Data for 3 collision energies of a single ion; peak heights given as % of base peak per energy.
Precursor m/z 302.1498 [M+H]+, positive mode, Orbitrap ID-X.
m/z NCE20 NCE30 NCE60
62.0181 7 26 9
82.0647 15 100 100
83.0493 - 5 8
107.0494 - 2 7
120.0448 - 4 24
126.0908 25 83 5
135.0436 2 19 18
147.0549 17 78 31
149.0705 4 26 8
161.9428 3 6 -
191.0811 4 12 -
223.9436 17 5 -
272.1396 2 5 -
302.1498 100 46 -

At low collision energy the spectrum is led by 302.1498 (C16H20N3O3+); at high energy, 82.0647 (C5H8N+) takes over.
{"fragments": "191.0811 C10H11N2O2+, 149.0705 C8H9N2O+, 147.0549 C8H7N2O+, 135.0436 C8H7O2+, 120.0448 C7H6NO+, 82.0647 C5H8N+", "formula": "C16H19N3O3", "smiles": "c1ccc2c(c1)OCC(c1noc(CC3CCNCC3)n1)O2"}
